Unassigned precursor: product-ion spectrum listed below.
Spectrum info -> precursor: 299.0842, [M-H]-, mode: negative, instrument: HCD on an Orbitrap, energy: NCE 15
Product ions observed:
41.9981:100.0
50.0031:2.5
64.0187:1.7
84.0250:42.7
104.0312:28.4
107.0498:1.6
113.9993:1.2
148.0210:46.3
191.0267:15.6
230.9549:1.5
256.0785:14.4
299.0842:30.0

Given [M-H]-, one obtains M = 299.0842 + 1.0073 = 300.0915 Da.
Mass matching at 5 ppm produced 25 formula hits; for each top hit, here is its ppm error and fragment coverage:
C8H15ClF2N6O2 +0.6 ppm, 99%
C9H19ClFN4O2P -1.1 ppm, 88%
C7H15F2N6O3P +1.1 ppm, 99%
C13H14F2N2O4 -2.3 ppm, 99%
Rather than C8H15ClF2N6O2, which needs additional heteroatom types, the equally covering C13H14F2N2O4 is selected (-2.3 ppm, RDBE 7).
Breaking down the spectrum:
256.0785 C12H12F2NO3-, loss of isocyanic acid (CHNO)
104.0312 C4H4F2N-, loss of C9H9NO4
84.0250 C4H3FN-, loss of C9H10FNO4
41.9981 CNO-, loss of C12H13F2NO3; cyanate
Possible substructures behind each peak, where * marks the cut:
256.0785 *C(F)(F)C1(O)CN(C(=O)OCc2ccccc2)C1
It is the C13H14F2N2O4 compound drawn as NC(=O)C(F)(F)C1(O)CN(C(=O)OCc2ccccc2)C1.
